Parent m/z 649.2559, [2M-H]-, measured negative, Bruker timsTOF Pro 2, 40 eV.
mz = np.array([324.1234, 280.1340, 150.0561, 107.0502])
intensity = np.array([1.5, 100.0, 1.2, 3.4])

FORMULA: C19H19NO4
GROUPS: carboxylic acid, amide, phenol, benzene ring, pyrrolidine
SMILES: O=C(Cc1ccc(O)cc1)N1CCC(C(=O)O)(c2ccccc2)C1
